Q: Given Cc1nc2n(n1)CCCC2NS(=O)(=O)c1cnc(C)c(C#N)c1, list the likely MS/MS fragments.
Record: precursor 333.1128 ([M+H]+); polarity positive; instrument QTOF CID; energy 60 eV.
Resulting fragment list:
> 30 %	68.0495 [C4H6N+]; 136.0871 [C7H10N3+]
5–30 %	118.0525 [C7H6N2+]; 84.0556 [C3H6N3+]; 69.0450; 124.0873 [C6H10N3+]; 117.0451 [C7H5N2+]; 123.0669 [C5H7N4+]; 90.0337 [C6H4N+]; 96.0556 [C4H6N3+]; 98.0588
